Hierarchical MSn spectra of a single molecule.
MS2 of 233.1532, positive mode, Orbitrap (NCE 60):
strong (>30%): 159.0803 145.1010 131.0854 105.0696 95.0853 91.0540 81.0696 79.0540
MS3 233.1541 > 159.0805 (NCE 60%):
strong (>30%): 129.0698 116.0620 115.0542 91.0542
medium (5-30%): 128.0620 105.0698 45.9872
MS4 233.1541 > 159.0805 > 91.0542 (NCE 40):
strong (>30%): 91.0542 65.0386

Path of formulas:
C15H21O2+ -(C4H10O)-> C11H11O+ -(C4H4O)-> C7H7+
What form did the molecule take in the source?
[M+H]+
Empirical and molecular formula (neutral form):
C15H20O2
Compound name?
Atractylenolide II
Candidate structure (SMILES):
C=C1CCCC2(C)CC3OC(=O)C(C)=C3CC12
Best-known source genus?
Atractylodes
